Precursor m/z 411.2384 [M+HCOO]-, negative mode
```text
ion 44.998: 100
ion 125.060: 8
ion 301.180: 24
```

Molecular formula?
C21H34O5
Determine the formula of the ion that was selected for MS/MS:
C22H35O7-
For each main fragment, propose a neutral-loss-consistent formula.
301.180 C19H25O3-
Into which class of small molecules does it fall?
Lipids and lipid-like molecules > Steroids and steroid derivatives > Hydroxysteroids
Chemical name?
Allotetrahydrocortisol
Q: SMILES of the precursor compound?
CC12CCC(O)CC1CCC1C2C(O)CC2(C)C1CCC2(O)C(=O)CO
MS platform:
Orbitrap ID-X
CE:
NCE 60
